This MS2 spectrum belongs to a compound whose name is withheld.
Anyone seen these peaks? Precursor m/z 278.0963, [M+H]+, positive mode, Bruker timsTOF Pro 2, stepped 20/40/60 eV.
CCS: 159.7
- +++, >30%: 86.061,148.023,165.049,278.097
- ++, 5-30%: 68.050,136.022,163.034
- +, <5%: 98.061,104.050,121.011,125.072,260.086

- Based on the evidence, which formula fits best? C13H15N3O2S
- Output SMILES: O=C(NCc1nc2ccccc2s1)C1CC(O)CN1
